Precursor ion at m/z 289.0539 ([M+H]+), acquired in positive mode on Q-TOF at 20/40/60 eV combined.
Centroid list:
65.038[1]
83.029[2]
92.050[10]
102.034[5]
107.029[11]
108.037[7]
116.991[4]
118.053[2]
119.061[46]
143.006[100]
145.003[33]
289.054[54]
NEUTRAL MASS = 288.0466
PRECURSOR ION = C15H11ClFN2O+
FRAGMENTS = 143.006 C7H5ClF+, 119.061 C7H7N2+, 108.037 C7H5F+, 107.029 C7H4F+, 92.050 C6H6N+
FORMULA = C15H10ClFN2O
SMILES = N#Cc1ccc(NC(=O)Cc2c(F)cccc2Cl)cc1
